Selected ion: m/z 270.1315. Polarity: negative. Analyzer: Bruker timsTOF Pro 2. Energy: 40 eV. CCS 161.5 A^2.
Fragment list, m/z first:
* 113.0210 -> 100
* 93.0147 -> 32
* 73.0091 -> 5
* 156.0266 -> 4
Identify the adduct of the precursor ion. [M-H]-
Formula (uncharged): C14H19F2NO2
Annotate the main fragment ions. 156.0266 C7H4F2NO-; 113.0210 C6H3F2-; 93.0147 C6H2F-
Calculate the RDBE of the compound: 5
Structural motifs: amide; alcohol; benzene ring; aryl fluoride
Suggested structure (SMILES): CC(C)(C)C(CCO)NC(=O)c1ccc(F)c(F)c1
